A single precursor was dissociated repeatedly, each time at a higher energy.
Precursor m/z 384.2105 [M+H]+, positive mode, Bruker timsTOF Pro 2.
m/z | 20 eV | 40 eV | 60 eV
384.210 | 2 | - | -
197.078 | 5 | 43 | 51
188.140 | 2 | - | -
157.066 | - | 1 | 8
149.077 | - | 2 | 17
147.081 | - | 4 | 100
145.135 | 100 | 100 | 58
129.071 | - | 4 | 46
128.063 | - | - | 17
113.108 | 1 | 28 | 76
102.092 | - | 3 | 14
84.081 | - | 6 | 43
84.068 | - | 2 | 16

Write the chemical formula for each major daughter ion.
197.078 C11H11F2O+, 145.135 C7H17N2O+, 113.108 C6H13N2+, 102.092 C5H12NO+, 84.081 C5H10N+, 84.068 C4H8N2+
Identify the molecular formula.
C19H27F2N3O3
What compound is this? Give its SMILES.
COCCN1CCN(C(=O)NC2CCCc3cc(OC(F)F)ccc32)CC1
